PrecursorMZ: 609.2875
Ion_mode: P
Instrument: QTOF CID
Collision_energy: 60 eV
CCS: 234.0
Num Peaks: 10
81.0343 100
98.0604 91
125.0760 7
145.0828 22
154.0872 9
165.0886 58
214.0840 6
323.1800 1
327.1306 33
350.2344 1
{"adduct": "[2M+H]+", "formula": "C14H19F3N2O2", "groups": "urea, furan, trifluoromethyl", "smiles": "O=C(NCc1ccco1)NC1CCCCC1CC(F)(F)F", "name": "3-[(furan-2-yl)methyl]-1-[(1S,2S)-2-(2,2,2-trifluoroethyl)cyclohexyl]urea"}
